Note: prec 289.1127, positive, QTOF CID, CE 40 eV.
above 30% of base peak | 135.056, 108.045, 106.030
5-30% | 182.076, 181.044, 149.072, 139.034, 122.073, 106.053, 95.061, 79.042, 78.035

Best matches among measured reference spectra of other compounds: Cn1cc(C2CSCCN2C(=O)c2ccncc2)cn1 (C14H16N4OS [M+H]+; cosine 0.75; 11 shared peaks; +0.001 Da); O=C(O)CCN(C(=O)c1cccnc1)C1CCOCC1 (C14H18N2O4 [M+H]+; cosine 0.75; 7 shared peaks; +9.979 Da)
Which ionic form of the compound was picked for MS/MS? [M+H]+
Theoretical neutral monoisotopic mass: 288.1045
Formulas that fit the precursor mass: C14H16N4OS (+3.3 ppm), C10H16N4O6 (-5.4 ppm), C16H17ClN2O (+8.6 ppm); 35 CHNOPSFCl formulas within 10 ppm
Which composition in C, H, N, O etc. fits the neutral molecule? C14H16N4OS
Elemental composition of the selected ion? C14H17N4OS+
What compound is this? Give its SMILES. Cn1cc(C2CSCCN2C(=O)c2cccnc2)cn1
